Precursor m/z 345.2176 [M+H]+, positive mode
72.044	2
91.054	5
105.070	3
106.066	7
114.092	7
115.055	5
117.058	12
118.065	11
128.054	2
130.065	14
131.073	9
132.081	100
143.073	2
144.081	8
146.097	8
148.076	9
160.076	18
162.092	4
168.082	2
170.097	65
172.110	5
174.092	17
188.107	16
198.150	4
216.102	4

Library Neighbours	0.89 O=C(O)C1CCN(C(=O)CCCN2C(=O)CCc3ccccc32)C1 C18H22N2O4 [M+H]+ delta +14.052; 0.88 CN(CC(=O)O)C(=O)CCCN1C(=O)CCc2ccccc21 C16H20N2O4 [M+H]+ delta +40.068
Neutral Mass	344.2100
Candidate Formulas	C20H28N2O3 (+1.0 ppm), C13H28N8OS (-1.0 ppm), C15H29ClN6O (+3.4 ppm), C18H25FN6 (-6.2 ppm), C12H29FN4O6 (+9.3 ppm); 26 CHNOPSFCl formulas within 10 ppm
Formula	C20H28N2O3
Precursor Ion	C20H29N2O3+
Smiles	CCN(CC1CCOC1)C(=O)CCCN1C(=O)CCc2ccccc21
Name	N-ethyl-4-(2-oxo-1,2,3,4-tetrahydroquinolin-1-yl)-N-[(oxolan-3-yl)methyl]butanamide
Instrument	Bruker timsTOF Pro 2
Collision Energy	60 eV
Ccs	184.9
